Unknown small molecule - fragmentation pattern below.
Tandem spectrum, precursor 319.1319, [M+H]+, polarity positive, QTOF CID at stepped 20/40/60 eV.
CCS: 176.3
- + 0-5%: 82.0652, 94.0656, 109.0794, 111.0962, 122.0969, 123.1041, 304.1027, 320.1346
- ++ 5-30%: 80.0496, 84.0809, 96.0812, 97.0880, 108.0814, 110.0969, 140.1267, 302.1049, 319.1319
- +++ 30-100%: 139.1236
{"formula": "C16H19ClN4O", "smiles": "Clc1cccc(-c2noc(CN3CCCC34CCNC4)n2)c1"}
